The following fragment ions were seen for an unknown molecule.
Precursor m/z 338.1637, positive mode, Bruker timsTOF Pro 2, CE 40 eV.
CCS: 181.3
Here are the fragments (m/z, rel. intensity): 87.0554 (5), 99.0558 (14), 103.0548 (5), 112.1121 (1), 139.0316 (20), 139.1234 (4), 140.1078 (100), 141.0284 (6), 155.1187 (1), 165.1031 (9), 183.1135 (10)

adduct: [M+H]+
formula: C17H24ClN3O2
smiles: Clc1ccccc1C(C)NC(=O)NCCN1CCCCCC1=O
